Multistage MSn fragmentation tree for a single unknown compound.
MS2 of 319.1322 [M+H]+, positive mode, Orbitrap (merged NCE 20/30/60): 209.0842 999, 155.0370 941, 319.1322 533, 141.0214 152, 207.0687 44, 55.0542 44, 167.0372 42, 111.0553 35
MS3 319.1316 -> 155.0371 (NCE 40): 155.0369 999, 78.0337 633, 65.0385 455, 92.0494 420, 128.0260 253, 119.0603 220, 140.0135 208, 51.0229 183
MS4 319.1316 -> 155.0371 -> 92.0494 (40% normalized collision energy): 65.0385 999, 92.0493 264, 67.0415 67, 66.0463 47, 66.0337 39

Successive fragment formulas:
C16H20ClN4O+ -(C9H12N2O)-> C7H8ClN2+ -(CH2ClN)-> C6H6N+
{"formula": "C16H19ClN4O", "smiles": "Cc1cnc(OCC2CCCN(c3ccncc3Cl)C2)nc1"}
